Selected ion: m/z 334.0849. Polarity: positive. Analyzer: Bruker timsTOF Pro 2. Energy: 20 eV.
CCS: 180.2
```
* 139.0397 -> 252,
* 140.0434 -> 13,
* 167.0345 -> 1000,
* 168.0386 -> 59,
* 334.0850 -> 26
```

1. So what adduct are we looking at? [M+H]+
2. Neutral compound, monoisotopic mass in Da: 333.0768
3. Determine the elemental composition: C17H16ClNO4
4. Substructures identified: amide; benzene ring; aryl chloride
5. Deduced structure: Cc1occc(=O)c1OCC(=O)N1CC(c2cccc(Cl)c2)C1
